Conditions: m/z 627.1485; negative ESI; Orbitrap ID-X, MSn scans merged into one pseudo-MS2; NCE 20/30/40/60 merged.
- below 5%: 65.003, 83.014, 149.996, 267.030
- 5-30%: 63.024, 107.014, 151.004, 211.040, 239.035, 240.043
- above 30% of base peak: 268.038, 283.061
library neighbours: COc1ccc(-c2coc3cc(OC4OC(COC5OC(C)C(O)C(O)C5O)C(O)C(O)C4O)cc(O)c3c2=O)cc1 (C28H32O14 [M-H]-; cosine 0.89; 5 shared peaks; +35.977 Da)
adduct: [M+Cl]-
formula: C28H32O14
fragments: 283.061 C16H11O5-, 268.038 C15H8O5-, 63.024 C5H3-
diagnostic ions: 151.004 = flavonoid A-ring RDA ion (1,3A-)
rdbe: 13
class: Phenylpropanoids and polyketides / Flavonoids
groups: phenol, alcohol, methoxy, glycoside, benzene ring
smiles: COc1ccc(-c2cc(=O)c3c(O)cc(OC4OC(COC5OC(C)C(O)C(O)C5O)C(O)C(O)C4O)cc3o2)cc1
name: Linarin
